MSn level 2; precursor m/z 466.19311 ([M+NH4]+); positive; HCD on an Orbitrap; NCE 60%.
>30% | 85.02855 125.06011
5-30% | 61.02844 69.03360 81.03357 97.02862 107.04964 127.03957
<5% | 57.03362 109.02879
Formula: C19H28O12
Smiles: Cc1cc(O)cc(OC2OC(COC3OC(CO)C(O)C(O)C3O)C(O)C(O)C2O)c1
Name: Orcinol gentiobioside
